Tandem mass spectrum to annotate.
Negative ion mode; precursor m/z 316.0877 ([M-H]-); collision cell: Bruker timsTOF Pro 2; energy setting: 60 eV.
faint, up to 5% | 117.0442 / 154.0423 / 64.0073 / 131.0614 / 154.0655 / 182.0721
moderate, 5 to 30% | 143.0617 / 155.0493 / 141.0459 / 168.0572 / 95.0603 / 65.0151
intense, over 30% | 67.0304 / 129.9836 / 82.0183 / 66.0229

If [M-H]- is correct, the neutral compound is 316.0877 + 1.0073 = 317.0950 Da.
Against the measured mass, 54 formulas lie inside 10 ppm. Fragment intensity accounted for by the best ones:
C14H15N5O2S +1.0 ppm, 100%
C7H18ClFN7O2P +5.6 ppm, 98%
C16H16ClN3O2 +5.9 ppm, 100%
C15H16N3O3P +6.5 ppm, 100%
Spectrum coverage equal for C14H15N5O2S and C16H16ClN3O2. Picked C14H15N5O2S, +1.0 ppm, RDBE 10.
Which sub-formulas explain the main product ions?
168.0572 C10H6N3-, loss of C4H8N2O2S
95.0603 C5H7N2-, loss of C9H7N3O2S
67.0304 C3H3N2-, loss of C11H11N3O2S
66.0229 C3H2N2-, loss of C11H12N3O2S
65.0151 C3HN2-, loss of C11H13N3O2S
Explained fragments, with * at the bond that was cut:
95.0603 *n1nc(C)cc1C
67.0304 *c1cn[nH]c1
66.0229 *c1cn[nH]c1
65.0151 *c1cn[nH]c1
Spectrum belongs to N-[2-(3,5-dimethyl-1H-pyrazol-1-yl)phenyl]-1H-pyrazole-4-sulfonamide (C14H15N5O2S); structure given as Cc1cc(C)n(-c2ccccc2NS(=O)(=O)c2cn[nH]c2)n1.
Alternative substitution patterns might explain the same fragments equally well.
